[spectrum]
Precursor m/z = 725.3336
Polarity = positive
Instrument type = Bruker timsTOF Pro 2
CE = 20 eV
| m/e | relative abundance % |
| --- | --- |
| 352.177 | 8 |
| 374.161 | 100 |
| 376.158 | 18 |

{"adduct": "[2M+Na]+", "neutral_mass": "351.1714", "formula": "C18H26ClN3O2", "fragments": "374.161 C18H26ClN3NaO2+"}
